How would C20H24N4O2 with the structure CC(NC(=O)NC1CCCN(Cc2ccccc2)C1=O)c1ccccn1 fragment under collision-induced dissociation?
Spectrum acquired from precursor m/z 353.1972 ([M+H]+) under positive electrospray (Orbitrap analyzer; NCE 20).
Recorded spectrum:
s, > 30 %: 123.091 [C7H11N2+] 149.071 [C8H9N2O+] 205.134 [C12H17N2O+]
w, ≤ 5 %: 106.065 [C7H8N+] 231.112 [C13H15N2O2+]
